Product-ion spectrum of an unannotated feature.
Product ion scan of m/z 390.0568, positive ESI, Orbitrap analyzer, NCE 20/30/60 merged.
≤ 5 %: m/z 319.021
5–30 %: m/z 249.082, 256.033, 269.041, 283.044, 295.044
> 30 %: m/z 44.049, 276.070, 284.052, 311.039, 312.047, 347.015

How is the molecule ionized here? [M+H]+
Empirical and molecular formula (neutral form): C19H14Cl2FN3O
Write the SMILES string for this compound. CC1Cc2c([nH]c3cc(Cl)c(F)cc23)C2(N1)C(=O)Nc1ccc(Cl)cc12
Give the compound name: Cipargamin
